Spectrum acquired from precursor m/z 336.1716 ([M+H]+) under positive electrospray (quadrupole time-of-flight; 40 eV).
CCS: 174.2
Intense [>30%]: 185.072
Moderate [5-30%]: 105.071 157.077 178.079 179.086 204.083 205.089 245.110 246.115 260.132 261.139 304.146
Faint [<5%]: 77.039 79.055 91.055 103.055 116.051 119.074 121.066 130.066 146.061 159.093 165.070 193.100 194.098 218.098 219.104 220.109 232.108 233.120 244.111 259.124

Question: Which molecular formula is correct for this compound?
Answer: C20H21N3O2
Question: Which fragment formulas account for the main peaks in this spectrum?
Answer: 205.089 C15H11N+; 204.083 C15H10N+; 185.072 C11H9N2O+; 157.077 C10H9N2+; 105.071 C8H9+
Question: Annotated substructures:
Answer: amide; methoxy; benzene ring; pyrazole
Question: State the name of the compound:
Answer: N-{[3-(methoxymethyl)phenyl]methyl}-4-(5-methyl-1H-pyrazol-1-yl)benzamide
Question: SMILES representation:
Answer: COCc1cccc(CNC(=O)c2ccc(-n3nccc3C)cc2)c1
